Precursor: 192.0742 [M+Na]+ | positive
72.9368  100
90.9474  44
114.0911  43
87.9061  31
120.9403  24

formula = C7H11N3O2
instrument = Orbitrap ID-X
collision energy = NCE 60
